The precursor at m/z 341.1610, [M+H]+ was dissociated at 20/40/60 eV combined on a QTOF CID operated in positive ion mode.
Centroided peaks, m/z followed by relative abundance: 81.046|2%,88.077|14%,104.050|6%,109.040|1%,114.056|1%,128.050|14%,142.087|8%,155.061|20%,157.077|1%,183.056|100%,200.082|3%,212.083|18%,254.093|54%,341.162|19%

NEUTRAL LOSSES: C4H9NO (morpholine) to 254.093
FORMULA: C18H20N4O3
SMILES: O=C(NCCC(=O)N1CCOCC1)c1cnc(-c2ccccc2)nc1
NAME: N-[3-(morpholin-4-yl)-3-oxopropyl]-2-phenylpyrimidine-5-carboxamide
